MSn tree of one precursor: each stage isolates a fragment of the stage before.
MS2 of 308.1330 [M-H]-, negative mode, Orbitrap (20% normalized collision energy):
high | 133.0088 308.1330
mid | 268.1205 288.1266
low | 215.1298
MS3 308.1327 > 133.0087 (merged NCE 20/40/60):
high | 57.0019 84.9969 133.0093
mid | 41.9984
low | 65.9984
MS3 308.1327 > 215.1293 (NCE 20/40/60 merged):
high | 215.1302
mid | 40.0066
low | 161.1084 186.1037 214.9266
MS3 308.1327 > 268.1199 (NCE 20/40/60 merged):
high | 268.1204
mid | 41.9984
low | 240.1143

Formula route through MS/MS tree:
C14H16F2N5O- -(F2H2)-> C14H14N5O-
From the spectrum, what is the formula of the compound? C14H17F2N5O
Which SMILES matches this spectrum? Cc1cc(CNc2nnc(C(F)F)o2)cc(N2CCCC2)n1
